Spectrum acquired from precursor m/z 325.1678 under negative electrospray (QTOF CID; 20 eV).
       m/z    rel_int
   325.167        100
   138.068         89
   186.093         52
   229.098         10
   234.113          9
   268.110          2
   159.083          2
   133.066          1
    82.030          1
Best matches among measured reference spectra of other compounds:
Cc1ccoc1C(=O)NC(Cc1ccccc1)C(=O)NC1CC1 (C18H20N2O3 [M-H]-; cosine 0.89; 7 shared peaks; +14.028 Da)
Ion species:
[M-H]-
Anyone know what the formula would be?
C18H22N4O2
Identify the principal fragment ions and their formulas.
234.113 C11H14N4O2-; 229.098 C13H13N2O2-; 186.093 C12H12NO-; 138.068 C6H8N3O-
Structure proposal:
Cc1cc(C(=O)NC(Cc2ccccc2)C(=O)NC2CC2)n(C)n1
